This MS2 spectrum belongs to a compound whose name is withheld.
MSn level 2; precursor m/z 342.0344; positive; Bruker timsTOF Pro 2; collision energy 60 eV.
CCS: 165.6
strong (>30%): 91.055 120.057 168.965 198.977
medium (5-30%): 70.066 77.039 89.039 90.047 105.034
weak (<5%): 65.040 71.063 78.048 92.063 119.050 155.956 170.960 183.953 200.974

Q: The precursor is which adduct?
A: [M+H]+
Q: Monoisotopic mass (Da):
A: 341.0263
Q: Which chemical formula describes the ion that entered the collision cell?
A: C14H17BrNO4+
Q: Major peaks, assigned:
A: 198.977 C8H8BrO+; 168.965 C7H6Br+; 120.057 C8H8O+; 105.034 C7H5O+; 91.055 C7H7+; 90.047 C7H6+; 89.039 C7H5+; 77.039 C6H5+
Q: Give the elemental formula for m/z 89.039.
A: C7H5+
Q: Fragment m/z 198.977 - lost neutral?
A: C6H9NO3
Q: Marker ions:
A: 91.055 = benzyl/tropylium, 77.039 = phenyl
Q: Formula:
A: C14H16BrNO4
Q: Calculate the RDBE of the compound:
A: 7
Q: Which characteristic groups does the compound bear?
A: carboxylic acid; amide; methoxy; benzene ring; aryl bromide
Q: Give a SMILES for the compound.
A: COc1ccc(Br)c(CC(=O)N(CC(=O)O)C2CC2)c1
Q: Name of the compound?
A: 2-[2-(2-bromo-5-methoxyphenyl)-N-cyclopropylacetamido]acetic acid
